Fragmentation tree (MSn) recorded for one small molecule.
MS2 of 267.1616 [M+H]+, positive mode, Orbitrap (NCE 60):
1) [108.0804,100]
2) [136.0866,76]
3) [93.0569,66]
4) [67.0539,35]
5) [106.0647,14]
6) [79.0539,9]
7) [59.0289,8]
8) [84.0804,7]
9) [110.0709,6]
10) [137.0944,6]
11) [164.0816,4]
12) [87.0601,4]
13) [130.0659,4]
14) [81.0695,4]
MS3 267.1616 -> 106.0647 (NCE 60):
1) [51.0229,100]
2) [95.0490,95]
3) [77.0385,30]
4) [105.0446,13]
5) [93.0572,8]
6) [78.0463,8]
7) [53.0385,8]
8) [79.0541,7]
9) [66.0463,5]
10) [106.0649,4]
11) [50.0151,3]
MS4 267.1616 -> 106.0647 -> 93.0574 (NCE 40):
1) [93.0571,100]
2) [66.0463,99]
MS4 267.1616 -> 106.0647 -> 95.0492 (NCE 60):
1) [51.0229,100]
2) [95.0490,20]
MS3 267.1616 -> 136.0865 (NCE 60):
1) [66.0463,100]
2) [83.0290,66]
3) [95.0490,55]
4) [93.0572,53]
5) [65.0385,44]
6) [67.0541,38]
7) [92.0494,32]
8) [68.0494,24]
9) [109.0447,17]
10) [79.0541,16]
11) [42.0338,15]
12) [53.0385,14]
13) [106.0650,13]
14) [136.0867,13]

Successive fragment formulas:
C13H20FN4O+ -(C6H12FN3O)-> C7H8N+ -(CH)-> C6H7N+
C13H20FN4O+ -(C6H10FNO)-> C7H10N3+
Give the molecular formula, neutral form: C13H19FN4O
Any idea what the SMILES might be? Cn1nnc2c1CC(C(=O)N1CCCC1CF)CC2
